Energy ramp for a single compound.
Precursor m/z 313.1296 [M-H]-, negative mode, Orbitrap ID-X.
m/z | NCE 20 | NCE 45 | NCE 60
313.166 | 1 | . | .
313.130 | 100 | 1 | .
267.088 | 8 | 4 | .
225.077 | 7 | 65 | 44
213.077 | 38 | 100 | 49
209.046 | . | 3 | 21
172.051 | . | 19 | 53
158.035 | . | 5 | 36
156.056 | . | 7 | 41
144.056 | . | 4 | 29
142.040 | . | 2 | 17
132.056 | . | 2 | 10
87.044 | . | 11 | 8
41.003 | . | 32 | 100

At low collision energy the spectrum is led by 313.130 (C16H17N4O3-); at high energy, 41.003 (C2HO-) takes over.
Q: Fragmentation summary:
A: 225.077 C12H9N4O-; 213.077 C11H9N4O-; 209.046 C11H5N4O-; 87.044 C4H7O2-; 41.003 C2HO-
Q: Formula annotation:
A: C16H18N4O3
Q: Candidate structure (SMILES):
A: CCOC(=O)CCc1c(C)[nH]n(-c2nc3ccccc3[nH]2)c1=O
Q: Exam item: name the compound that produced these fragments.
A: ethyl 3-[1-(1H-benzimidazol-2-yl)-5-hydroxy-3-methyl-1H-pyrazol-4-yl]propanoate
